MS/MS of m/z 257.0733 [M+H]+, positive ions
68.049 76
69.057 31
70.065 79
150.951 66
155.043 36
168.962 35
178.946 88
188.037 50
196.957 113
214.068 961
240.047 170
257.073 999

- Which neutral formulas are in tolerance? C11H10F2N2O3 (+0.3 ppm), C13H14ClFO2 (-2.4 ppm), C15H13O2P (+2.8 ppm), C8H11F3N2O4 (-4.2 ppm), C8H17ClN2O3S (+4.6 ppm); 14 CHNOPSFCl formulas within 5 ppm
- So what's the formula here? C11H10F2N2O3
- Compound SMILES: NC(=O)N1CC2Oc3c(F)ccc(F)c3OC2C1
- MS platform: Orbitrap ID-X
- Collision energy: 20% (normalized)
